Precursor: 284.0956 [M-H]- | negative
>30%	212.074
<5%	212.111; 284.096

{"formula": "C13H19NO4S", "precursor_ion": "C13H18NO4S-", "smiles": "CCN(CCC(=O)O)S(=O)(=O)c1ccc(C)c(C)c1", "instrument": "Orbitrap ID-X", "collision_energy": "NCE 20"}
